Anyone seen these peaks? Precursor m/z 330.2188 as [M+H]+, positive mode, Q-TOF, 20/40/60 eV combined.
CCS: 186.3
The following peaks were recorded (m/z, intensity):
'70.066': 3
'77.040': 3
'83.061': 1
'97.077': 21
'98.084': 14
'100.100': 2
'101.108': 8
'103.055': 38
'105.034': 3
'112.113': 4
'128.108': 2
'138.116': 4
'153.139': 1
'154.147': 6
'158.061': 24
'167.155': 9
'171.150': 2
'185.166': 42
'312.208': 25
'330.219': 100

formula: C19H27N3O2
smiles: CCC(C)(O)CN1CCN(Cc2nc(-c3ccccc3)co2)CC1
name: 2-methyl-1-{4-[(4-phenyl-1,3-oxazol-2-yl)methyl]piperazin-1-yl}butan-2-ol
